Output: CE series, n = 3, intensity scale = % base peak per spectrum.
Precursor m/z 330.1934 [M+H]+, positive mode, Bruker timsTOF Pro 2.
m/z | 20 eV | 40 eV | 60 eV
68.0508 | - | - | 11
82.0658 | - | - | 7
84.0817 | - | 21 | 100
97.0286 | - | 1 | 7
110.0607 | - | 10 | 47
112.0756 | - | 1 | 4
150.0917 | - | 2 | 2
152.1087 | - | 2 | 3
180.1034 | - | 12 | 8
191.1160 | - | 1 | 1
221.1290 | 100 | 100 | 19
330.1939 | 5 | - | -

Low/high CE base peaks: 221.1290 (C12H17N2O2+) / 84.0817 (C5H10N+).
fragments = 221.1290 C12H17N2O2+, 180.1034 C10H14NO2+, 110.0607 C6H8NO+, 84.0817 C5H10N+, 68.0508 C4H6N+
formula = C17H23N5O2
smiles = Cc1noc(C)c1CC(=O)N1CCCC1Cn1cc(C2CC2)nn1
